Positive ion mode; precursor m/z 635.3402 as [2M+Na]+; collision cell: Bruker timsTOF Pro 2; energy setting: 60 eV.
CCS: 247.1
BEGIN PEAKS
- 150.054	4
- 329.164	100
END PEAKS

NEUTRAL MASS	306.1744
FORMULA	C17H23FN2O2
FRAGMENTS	150.054 C6H9NNaO2+
SMILES	N1(C(=O)NCC2CCCO2)CCC(Cc2ccc(F)cc2)C1
NAME	3-[(4-fluorophenyl)methyl]-N-[(oxolan-2-yl)methyl]pyrrolidine-1-carboxamide
